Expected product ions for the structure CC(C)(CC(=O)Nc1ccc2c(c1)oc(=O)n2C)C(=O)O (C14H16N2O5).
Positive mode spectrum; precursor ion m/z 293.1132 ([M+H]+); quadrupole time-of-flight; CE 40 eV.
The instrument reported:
mz,intensity,formula
205.0979,7,C11H13N2O2+
191.0458,14,C9H7N2O3+
165.0666,7,C8H9N2O2+
163.0509,100,C8H7N2O2+
119.0609,4,C7H7N2+
92.0501,3,C6H6N+
Ion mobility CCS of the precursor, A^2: 170.6
